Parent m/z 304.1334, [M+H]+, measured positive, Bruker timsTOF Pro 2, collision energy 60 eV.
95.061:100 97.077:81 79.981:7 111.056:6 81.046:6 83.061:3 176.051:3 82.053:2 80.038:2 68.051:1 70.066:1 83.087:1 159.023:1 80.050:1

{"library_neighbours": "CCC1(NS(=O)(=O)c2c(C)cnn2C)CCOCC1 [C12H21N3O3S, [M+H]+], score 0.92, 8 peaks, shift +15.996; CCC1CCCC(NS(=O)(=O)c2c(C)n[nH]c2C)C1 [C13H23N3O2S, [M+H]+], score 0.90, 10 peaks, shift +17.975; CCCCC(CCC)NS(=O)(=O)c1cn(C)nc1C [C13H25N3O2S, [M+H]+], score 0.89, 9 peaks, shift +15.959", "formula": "C12H21N3O4S", "fragments": "97.077 C5H9N2+, 95.061 C5H7N2+, 83.061 C4H7N2+, 81.046 C4H5N2+, 79.981 H2NO2S+", "smiles": "Cc1cnn(C)c1S(=O)(=O)NC(CC(=O)O)C(C)(C)C"}
